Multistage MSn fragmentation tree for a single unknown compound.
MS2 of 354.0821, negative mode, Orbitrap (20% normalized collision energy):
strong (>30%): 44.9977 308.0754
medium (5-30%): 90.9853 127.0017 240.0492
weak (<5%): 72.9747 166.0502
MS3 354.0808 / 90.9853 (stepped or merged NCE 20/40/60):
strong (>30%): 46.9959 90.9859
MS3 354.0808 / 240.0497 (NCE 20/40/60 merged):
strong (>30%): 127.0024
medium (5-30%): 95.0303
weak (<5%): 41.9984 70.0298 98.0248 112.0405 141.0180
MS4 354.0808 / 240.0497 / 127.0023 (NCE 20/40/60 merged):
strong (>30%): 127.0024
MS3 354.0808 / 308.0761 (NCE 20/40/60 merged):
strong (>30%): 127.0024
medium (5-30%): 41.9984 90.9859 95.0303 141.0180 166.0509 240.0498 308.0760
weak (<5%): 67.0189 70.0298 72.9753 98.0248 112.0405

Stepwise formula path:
C16H17FNO5S-, minus C5H6O3 gives C11H11FNO2S-, minus C5H7NO2 gives C6H4FS-
C16H17FNO5S-, minus CH2O2 gives C15H15FNO3S-
{"adduct": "[M+HCOO]-", "formula": "C15H16FNO3S", "smiles": "CC(O)(CNC(=O)CSc1ccc(F)cc1)c1ccco1"}
